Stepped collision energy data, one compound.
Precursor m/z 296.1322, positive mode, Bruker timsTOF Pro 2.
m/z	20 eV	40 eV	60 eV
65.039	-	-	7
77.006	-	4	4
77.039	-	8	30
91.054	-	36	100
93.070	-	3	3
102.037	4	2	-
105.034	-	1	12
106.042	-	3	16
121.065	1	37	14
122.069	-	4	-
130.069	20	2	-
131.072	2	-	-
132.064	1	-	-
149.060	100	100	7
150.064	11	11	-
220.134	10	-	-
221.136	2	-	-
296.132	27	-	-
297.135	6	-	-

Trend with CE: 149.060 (C9H9O2+) dominant early, 91.054 (C7H7+) dominant late.
{"adduct": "[M+H]+", "fragments": "220.134 C13H18NO2+, 149.060 C9H9O2+, 130.069 C6H12NS+, 121.065 C8H9O+, 106.042 C7H6O+, 105.034 C7H5O+, 91.054 C7H7+, 77.039 C6H5+", "formula": "C15H21NO3S", "smiles": "COc1cc(C(=O)N2CCS(=O)C(C)(C)C2)ccc1C"}
